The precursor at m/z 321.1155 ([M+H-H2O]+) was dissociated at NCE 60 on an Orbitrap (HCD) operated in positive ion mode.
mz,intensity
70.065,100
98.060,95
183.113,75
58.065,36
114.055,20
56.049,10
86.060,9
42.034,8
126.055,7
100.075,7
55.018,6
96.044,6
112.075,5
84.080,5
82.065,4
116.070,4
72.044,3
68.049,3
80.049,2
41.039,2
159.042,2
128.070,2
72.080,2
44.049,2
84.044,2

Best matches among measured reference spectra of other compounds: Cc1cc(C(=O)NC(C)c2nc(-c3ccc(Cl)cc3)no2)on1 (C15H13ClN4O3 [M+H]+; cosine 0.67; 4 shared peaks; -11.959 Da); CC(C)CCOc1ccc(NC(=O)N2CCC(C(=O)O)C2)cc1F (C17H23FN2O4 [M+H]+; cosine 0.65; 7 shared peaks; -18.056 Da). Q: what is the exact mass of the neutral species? 338.1179. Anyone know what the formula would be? C18H15FN4O2.
